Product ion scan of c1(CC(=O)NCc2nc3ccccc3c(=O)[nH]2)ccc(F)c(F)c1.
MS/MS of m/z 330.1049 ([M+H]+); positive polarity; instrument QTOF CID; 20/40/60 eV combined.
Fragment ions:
Mass	I(rel)
77.039	3.0
101.020	5.8
102.034	7.4
104.050	3.3
107.029	3.4
120.045	4.2
127.036	78.6
129.045	23.1
130.029	16.2
132.045	20.5
147.056	55.3
159.056	29.8
176.082	100.0
312.095	9.5
330.105	71.4
